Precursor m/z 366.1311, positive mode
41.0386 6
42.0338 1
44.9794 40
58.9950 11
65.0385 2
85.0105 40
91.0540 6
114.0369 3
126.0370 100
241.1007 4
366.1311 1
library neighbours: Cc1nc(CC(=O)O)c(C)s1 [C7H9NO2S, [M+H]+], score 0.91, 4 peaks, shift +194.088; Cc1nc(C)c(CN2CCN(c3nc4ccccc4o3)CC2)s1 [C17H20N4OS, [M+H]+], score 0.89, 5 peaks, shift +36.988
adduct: [M+H]+
candidate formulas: C15H17F2N7S (+1.1 ppm), C17H23N3O2S2 (+1.8 ppm), C15H28NO3PS2 (-2.7 ppm), C15H20N5O4P (-4.0 ppm); 48 CHNOPSFCl formulas within 5 ppm
formula: C17H23N3O2S2
name: N-[(2,4-dimethyl-1,3-thiazol-5-yl)methyl]-N-methyl-1-phenylmethanesulfonylazetidin-3-amine
smiles: Cc1nc(C)c(CN(C)C2CN(S(=O)(=O)Cc3ccccc3)C2)s1
instrument: Orbitrap ID-X, MSn scans merged into one pseudo-MS2
collision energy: stepped or merged NCE 20/30/40/60
